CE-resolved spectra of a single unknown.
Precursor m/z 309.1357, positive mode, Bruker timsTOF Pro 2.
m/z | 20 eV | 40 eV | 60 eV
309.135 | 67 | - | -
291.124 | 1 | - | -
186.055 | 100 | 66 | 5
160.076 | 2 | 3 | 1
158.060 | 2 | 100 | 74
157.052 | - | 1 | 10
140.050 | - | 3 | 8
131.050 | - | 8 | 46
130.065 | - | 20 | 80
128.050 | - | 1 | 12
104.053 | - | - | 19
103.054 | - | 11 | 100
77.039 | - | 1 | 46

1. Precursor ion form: [M+H]+
2. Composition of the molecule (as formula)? C17H16N4O2
3. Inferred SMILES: Cc1nccc(CNC(=O)c2ccc(-c3ccco3)nc2C)n1
